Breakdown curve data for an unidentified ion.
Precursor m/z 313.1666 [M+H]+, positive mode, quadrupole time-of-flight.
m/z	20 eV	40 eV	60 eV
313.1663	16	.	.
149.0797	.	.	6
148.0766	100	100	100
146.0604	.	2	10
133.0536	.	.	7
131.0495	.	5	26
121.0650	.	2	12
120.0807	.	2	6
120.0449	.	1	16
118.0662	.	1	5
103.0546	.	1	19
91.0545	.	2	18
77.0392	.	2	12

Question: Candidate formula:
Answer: C17H20N4O2
Question: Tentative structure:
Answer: O=C(Nc1cnn(C2CCC2)c1)C1NCCOc2ccccc21
